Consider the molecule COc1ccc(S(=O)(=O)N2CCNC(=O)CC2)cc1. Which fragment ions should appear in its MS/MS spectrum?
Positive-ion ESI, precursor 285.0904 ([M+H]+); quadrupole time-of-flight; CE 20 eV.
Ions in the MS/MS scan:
97.077 / 43 C5H9N2+, 98.061 / 19 C5H8NO+, 107.050 / 14 C7H7O+, 171.012 / 100 C7H7O3S+, 214.054 / 10 C9H12NO3S+, 231.081 / 11 C9H15N2O3S+, 243.080 / 98 C10H15N2O3S+, 285.092 / 40 C12H17N2O4S+
Ion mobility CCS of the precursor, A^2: 163.8
